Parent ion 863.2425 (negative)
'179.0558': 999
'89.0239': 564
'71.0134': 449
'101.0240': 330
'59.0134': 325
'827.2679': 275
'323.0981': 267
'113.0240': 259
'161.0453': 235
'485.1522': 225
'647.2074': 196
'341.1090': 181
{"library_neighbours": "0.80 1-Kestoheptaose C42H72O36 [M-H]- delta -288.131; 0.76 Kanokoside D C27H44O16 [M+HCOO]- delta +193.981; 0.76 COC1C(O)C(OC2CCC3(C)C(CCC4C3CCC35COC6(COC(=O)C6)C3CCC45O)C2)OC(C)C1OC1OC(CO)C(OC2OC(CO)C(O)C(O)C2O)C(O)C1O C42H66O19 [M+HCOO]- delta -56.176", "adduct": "[M+Cl]-", "neutral_mass": "828.2747", "formula": "C30H52O26", "groups": "alcohol; glycoside", "name": "1F-Fructofuranosylnystose", "smiles": "OCC1OC(OC2(COC3(COC4(COC5(CO)OC(CO)C(O)C5O)OC(CO)C(O)C4O)OC(CO)C(O)C3O)OC(CO)C(O)C2O)C(O)C(O)C1O", "instrument": "Orbitrap ID-X", "collision_energy": "stepped or merged NCE 20/30/60"}
